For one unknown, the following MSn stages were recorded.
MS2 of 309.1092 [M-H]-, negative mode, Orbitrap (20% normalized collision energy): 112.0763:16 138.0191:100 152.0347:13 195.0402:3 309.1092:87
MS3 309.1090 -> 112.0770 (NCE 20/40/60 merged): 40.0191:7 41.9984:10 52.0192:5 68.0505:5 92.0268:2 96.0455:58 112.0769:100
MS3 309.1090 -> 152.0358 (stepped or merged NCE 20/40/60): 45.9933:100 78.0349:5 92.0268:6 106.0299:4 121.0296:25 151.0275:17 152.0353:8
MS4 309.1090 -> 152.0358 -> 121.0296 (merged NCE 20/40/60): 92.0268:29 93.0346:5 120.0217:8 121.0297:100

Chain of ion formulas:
C14H17N2O6- -(C8H7NO5)-> C6H10NO-
C14H17N2O6- -(C7H11NO3)-> C7H6NO3- -(HNO)-> C7H5O2-
{"formula": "C14H18N2O6", "smiles": "CC(C)(CCC(=O)O)NC(=O)COc1ccc([N+](=O)[O-])cc1"}
